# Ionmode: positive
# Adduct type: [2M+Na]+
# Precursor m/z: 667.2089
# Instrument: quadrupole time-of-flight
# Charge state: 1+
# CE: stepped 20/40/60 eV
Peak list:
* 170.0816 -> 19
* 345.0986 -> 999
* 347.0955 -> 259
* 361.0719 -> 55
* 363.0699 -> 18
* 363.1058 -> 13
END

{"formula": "C16H19ClN2O3", "rdbe": "8", "smiles": "O=C1C(O)CCCCN1CC(=O)N1CCc2cc(Cl)ccc21"}
